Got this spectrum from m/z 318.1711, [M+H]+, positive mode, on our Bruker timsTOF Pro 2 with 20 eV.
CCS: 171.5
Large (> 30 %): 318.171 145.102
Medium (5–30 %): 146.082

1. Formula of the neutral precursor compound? C18H23NO4
2. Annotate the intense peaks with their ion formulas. 146.082 C6H12NO3+, 145.102 C11H13+
3. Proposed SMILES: C1Cc2ccccc2C(C)(C(=O)N2CCC(O)(C(=O)O)CC2)C1
